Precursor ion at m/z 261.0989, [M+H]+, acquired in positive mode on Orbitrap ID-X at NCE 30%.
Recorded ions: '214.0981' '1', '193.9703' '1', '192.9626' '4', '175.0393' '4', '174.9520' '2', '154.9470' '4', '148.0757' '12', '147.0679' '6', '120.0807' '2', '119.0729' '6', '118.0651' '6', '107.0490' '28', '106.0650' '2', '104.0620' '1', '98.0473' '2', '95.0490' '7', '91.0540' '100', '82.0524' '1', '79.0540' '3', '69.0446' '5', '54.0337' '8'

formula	C12H12N4O3
smiles	O=C(Cn1ccnc1[N+](=O)[O-])NCc1ccccc1
name	Benznidazole
